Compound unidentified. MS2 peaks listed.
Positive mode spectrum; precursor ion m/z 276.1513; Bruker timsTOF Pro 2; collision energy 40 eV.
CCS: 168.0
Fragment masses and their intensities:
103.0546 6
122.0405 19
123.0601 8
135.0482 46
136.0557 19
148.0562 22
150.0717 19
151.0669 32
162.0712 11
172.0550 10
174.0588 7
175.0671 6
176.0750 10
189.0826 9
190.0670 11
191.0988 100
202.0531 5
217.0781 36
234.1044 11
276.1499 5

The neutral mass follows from [M+H]+ as 276.1513 - 1.0073 = 275.1440 Da.
The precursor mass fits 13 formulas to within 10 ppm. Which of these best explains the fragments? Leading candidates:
C15H18FN3O +2.3 ppm, 99%
C14H23ClFNO -4.3 ppm, 26%
C8H15F2N9 +7.9 ppm, 88%
C10H21N5O2S +8.8 ppm, 82%
In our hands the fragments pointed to C15H18FN3O: +2.3 ppm, RDBE 8.
Consistent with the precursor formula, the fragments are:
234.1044 C12H13FN3O+, loss of propene (C3H6)
217.0781 C12H10FN2O+, loss of C3H9N
191.0988 C11H12FN2+, loss of C4H7NO
189.0826 C11H10FN2+, loss of C4H9NO
176.0750 C10H9FN2+, loss of C5H10NO
174.0588 C10H7FN2+, loss of C5H12NO
172.0550 C11H7FN+, loss of C4H12N2O
The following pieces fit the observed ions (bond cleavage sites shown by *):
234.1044 *NC(=O)c1c(C)nn(-c2ccc(F)cc2)c1C
217.0781 *C(=O)c1c(C)nn(-c2ccc(F)cc2)c1C
191.0988 *c1c(C)nn(-c2ccc(F)cc2)c1C
189.0826 *c1c(C)nn(-c2ccc(F)cc2)c1C
Assigned: 1-(4-fluorophenyl)-3,5-dimethyl-N-(propan-2-yl)-1H-pyrazole-4-carboxamide / C15H18FN3O / Cc1nn(-c2ccc(F)cc2)c(C)c1C(=O)NC(C)C
